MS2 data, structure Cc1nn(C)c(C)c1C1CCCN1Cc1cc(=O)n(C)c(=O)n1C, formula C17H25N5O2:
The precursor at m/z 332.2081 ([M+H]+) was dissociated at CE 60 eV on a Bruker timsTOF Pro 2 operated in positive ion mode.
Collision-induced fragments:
- S [> 30 %]: 123.0920, 163.1234
- M [5–30 %]: 147.0921, 111.0919, 125.0713, 148.0989, 82.0651, 133.0764, 137.1075, 109.0763, 135.0922, 122.0966
